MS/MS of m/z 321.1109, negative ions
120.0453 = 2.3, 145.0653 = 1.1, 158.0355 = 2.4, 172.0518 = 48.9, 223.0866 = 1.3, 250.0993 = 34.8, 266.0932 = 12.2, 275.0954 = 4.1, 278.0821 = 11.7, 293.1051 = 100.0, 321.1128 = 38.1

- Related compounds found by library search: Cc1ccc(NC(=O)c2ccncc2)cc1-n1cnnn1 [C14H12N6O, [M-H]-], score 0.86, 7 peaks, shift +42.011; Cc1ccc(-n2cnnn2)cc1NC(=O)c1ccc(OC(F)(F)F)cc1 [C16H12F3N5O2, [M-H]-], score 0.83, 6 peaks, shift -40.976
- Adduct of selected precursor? [M-H]-
- Neutral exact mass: 322.1178
- Formula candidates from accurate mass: C18H17F3O2 (+0.3 ppm), C16H14N6O2 (+1.1 ppm), C14H27O2PS2 (-2.6 ppm), C13H18ClF3N4 (+3.0 ppm), C7H21Cl2FN8O (-5.5 ppm); 60 CHNOPSFCl formulas within 10 ppm
- Write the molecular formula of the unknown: C16H14N6O2
- Which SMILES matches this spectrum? Cc1ccc(NC(=O)c2cccc(C(N)=O)c2)cc1-n1cnnn1
- Compound: N1-[4-methyl-3-(1H-1,2,3,4-tetrazol-1-yl)phenyl]benzene-1,3-dicarboxamide
- Instrument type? Bruker timsTOF Pro 2
- Which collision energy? 20 eV
- CCS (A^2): 180.6
